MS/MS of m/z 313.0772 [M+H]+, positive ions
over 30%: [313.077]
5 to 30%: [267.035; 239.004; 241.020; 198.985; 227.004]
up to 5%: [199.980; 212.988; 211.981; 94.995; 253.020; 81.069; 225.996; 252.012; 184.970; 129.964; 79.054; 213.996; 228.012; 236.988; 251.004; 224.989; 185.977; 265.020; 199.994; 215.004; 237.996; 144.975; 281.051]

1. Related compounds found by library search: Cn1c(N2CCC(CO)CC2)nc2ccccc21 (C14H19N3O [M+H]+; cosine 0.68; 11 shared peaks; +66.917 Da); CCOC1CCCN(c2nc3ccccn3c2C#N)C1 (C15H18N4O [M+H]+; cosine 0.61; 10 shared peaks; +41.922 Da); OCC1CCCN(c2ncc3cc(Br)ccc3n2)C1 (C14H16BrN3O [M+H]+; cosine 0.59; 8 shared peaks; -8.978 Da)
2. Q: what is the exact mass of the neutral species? 312.0699
3. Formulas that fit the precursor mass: C14H17ClN2O2S (0.0 ppm), C9H18Cl2N6S (+2.7 ppm), C10H18FN2O4PS (-3.1 ppm); 37 CHNOPSFCl formulas within 5 ppm
4. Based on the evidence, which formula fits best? C14H17ClN2O2S
5. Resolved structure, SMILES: COc1ccc(Cl)c2sc(N3CCCC(CO)C3)nc12
6. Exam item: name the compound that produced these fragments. [1-(7-chloro-4-methoxy-1,3-benzothiazol-2-yl)piperidin-3-yl]methanol
7. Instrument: Orbitrap ID-X, MSn scans merged into one pseudo-MS2
8. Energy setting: merged NCE 20/40/60
